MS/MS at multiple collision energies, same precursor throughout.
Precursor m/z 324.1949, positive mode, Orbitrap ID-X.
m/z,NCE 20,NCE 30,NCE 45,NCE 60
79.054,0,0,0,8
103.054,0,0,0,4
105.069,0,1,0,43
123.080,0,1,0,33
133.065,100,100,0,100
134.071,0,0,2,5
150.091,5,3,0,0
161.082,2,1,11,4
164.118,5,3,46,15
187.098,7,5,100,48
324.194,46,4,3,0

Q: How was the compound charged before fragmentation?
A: [M+H]+
Q: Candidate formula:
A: C21H25NO2
Q: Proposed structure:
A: Cc1cc(C)cc(C(=O)NCC2(c3ccccc3)CCOCC2)c1
